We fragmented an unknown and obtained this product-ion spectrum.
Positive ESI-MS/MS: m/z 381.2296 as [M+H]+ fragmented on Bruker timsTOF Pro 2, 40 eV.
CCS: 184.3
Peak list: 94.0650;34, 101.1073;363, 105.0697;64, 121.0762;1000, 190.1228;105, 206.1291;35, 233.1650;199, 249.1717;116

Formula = C22H28N4O2
Smiles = c1ccc(CCC(=O)N2CCCN(C(=O)C3CCCc4[nH]ncc43)CC2)cc1
